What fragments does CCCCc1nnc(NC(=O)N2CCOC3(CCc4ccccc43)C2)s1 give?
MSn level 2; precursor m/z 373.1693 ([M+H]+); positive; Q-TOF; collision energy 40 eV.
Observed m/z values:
strong (>30%): 184.055 [C7H10N3OS+]
medium (5-30%): 129.070 [C10H9+] 158.075 [C6H12N3S+] 190.123 [C12H16NO+]
weak (<5%): 145.089 [C10H11N+] 188.107 [C12H14NO+]
